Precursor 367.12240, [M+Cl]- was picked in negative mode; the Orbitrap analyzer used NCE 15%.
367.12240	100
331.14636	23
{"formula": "C18H21FN2O3", "neutral_losses": "ClH (hydrogen chloride) to 331.14636", "smiles": "Cc1cc(=O)c(OCc2ccccc2F)cn1CC(=O)NC(C)C"}
